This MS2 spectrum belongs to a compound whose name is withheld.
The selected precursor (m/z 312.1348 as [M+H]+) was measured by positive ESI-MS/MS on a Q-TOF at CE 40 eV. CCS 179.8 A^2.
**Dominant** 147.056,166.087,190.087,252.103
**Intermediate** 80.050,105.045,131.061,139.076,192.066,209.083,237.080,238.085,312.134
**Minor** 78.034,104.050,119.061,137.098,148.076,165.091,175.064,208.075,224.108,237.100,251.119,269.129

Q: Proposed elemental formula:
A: C17H17N3O3
Q: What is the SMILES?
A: COc1cc(C)c2c(c1)OC1(c3cccnc3)CC2NC(=O)N1
